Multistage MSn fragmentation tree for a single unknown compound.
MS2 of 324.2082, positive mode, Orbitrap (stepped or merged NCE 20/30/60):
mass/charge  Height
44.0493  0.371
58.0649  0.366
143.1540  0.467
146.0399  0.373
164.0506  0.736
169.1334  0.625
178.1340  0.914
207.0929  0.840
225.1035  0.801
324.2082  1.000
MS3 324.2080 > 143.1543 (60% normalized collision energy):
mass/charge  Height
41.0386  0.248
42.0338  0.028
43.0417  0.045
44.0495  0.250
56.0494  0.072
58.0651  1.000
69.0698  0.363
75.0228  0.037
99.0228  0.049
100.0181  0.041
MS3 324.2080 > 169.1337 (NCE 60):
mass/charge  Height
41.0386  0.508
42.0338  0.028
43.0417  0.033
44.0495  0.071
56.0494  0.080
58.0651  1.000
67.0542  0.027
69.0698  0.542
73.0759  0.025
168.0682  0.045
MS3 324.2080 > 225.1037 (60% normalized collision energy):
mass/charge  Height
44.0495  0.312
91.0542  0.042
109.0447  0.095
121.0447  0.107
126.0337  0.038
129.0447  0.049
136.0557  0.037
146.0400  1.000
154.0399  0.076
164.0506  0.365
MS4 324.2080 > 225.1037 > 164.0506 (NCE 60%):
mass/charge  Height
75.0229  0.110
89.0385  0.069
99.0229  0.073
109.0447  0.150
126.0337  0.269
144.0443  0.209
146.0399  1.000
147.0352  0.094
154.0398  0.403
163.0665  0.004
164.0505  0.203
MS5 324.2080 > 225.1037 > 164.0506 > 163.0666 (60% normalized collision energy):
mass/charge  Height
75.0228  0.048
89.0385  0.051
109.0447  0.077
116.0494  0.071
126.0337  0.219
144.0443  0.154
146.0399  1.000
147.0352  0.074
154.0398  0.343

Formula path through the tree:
C17H27FN3O2+ -(C9H8FNO2)-> C8H19N2+
C17H27FN3O2+ -(C8H10FNO)-> C9H17N2O+
C17H27FN3O2+ -(C6H13N)-> C11H14FN2O2+ -(C2H7NO)-> C9H7FNO+
Precursor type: [M+H]+. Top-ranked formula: C17H26FN3O2. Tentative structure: CN(CCNC(=O)NCC(O)c1cccc(F)c1)C1CCCC1.
